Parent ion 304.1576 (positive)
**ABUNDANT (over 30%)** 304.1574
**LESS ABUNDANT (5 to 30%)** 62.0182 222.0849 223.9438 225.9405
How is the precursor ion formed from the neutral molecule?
[M]+
Candidate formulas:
C14H25ClF4 (+0.2 ppm), C12H22ClFN6 (+1.0 ppm), C20H20N2O (+1.9 ppm), C9H23ClF2N6O (-2.8 ppm), C10H18F2N8O (+3.2 ppm); 14 CHNOPSFCl formulas within 5 ppm
Deduce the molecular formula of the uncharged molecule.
C20H20N2O
MS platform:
Orbitrap ID-X
Collision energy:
20% (normalized)
